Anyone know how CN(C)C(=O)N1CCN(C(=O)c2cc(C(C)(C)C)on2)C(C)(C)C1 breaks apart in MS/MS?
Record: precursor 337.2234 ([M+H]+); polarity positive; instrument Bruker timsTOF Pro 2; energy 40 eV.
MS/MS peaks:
mid [5 to 30%]: 72.0451 94.0656 96.0816 98.0969 124.0769 151.0878 169.1342 176.0826 | high [over 30%]: 139.0877 152.0721 195.1142 248.1768
Ion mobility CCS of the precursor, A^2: 183.0
